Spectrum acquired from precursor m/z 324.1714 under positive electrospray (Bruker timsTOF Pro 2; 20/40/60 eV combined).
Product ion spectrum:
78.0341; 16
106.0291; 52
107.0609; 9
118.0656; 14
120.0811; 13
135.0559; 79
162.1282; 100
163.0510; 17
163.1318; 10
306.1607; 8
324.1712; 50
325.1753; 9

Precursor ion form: [M+H]+. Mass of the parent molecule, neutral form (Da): 323.1634. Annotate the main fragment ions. 163.0510 C8H7N2O2+; 162.1282 C11H16N+; 135.0559 C7H7N2O+; 120.0811 C8H10N+; 118.0656 C8H8N+; 107.0609 C6H7N2+; 106.0291 C6H4NO+; 78.0341 C5H4N+. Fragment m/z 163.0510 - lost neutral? C11H15N. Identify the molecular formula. C19H21N3O2. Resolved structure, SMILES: CC1CCCN(C(=O)CNC(=O)c2cccnc2)c2ccccc21.
